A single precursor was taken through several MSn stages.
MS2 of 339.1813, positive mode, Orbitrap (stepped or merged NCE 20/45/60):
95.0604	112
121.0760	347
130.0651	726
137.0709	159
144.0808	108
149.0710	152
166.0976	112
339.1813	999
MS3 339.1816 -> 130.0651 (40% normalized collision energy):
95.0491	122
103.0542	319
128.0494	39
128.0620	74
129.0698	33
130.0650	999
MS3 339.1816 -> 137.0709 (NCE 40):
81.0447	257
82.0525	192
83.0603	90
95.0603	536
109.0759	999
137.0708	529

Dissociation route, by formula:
C19H23N4O2+ -(C10H15N3O2)-> C9H8N+
C19H23N4O2+ -(C12H14N2O)-> C7H9N2O+
1. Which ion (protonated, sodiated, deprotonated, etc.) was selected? [M+H]+
2. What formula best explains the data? C19H22N4O2
3. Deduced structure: O=C(NC(CO)Cc1c[nH]c2ccccc12)C1CCc2nccn2C1
